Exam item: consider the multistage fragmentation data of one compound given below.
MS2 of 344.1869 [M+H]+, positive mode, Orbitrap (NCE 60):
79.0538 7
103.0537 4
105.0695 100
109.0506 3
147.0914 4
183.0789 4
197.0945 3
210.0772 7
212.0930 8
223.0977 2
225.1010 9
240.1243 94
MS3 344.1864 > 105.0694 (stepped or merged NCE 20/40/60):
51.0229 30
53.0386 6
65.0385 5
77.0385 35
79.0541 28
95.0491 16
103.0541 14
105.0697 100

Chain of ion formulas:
C21H22N5+ -(C13H13N5)-> C8H9+
Formula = C21H21N5
Smiles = CCc1ccc(Nc2ncnc3c2cnn3Cc2ccc(C)cc2)cc1
Name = N-(4-ethylphenyl)-1-(4-methylbenzyl)-1H-pyrazolo[3,4-d]pyrimidin-4-amine
